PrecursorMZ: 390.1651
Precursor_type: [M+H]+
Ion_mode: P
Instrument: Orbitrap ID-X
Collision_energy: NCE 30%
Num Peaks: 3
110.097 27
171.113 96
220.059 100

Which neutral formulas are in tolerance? C20H24FN3O2S (+1.3 ppm), C18H29FNO3PS (-3.0 ppm), C13H29Cl2N5O4 (-4.7 ppm); 49 CHNOPSFCl formulas within 5 ppm. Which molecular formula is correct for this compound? C20H24FN3O2S. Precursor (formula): C20H25FN3O2S+. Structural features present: tertiary amine; carbamate; benzene ring; piperidine; thiazole; aryl fluoride. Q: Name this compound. Ibiglustat. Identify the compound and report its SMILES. CC(C)(NC(=O)OC1CN2CCC1CC2)c1csc(-c2ccc(F)cc2)n1.
